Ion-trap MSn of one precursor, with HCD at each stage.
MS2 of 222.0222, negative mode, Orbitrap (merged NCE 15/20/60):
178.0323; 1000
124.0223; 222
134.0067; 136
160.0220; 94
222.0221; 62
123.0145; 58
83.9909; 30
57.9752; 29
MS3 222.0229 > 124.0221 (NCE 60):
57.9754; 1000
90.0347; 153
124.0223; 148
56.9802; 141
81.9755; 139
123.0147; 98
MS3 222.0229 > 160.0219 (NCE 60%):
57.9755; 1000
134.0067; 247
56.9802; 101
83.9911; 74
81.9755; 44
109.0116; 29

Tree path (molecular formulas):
C10H8NO3S- -(C4H2O3)-> C6H6NS-
C10H8NO3S- -(CH2O3)-> C9H6NS-
ADDUCT: [M-H]-
FORMULA: C10H9NO3S
SMILES: c1cccc2c1SC(CC(=O)O)C(=O)N2
